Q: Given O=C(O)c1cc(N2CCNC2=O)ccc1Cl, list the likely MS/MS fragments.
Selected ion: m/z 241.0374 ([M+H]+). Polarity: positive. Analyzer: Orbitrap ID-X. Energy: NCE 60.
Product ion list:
mid-size peaks (5–30 %): [56.0492 [C3H6N+]; 98.9991; 104.0490 [C7H6N+]; 125.0149 [C7H6Cl+]; 139.0054 [C6H4ClN2+]; 139.9894 [C6H3ClNO+]; 167.0005 [C7H4ClN2O+]; 171.0079 [C10H3O3+]; 195.0318 [C9H8ClN2O+]]
big peaks (> 30 %): [117.0569 [C8H7N+]; 139.0180]
